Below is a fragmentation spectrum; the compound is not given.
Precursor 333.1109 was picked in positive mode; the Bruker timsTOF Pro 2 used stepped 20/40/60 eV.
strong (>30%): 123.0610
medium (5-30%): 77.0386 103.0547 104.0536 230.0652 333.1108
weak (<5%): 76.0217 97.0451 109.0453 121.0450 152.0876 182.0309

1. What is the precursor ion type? [M+H]+
2. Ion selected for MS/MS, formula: C14H22FN2O2S2+
3. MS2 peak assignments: 230.0652 C10H13FNO2S+; 123.0610 C8H8F+; 104.0536 C4H10NS+; 103.0547 C8H7+; 77.0386 C6H5+
4. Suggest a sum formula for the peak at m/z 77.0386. C6H5+
5. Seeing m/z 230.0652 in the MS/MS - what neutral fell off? C4H9NS
6. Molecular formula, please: C14H21FN2O2S2
7. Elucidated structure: Cc1ccc(F)cc1CNCCS(=O)(=O)N1CCSCC1
